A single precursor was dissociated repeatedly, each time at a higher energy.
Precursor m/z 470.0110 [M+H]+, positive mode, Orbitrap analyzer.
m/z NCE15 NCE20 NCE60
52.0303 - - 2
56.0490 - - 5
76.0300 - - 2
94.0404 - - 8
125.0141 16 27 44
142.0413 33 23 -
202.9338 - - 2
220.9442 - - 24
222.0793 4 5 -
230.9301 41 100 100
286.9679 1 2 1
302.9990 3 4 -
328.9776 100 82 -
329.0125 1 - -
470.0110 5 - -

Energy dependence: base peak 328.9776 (C11H10IN2O2+) at low CE -> 230.9301 (C7H4IO+) at high CE.
{"fragments": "328.9776 C11H10IN2O2+, 230.9301 C7H4IO+, 142.0413 C7H9ClN+", "formula": "C18H17ClIN3O2", "smiles": "c1c(I)cccc1C(=O)NN=C(C)CC(=O)NCc1ccc(Cl)cc1"}
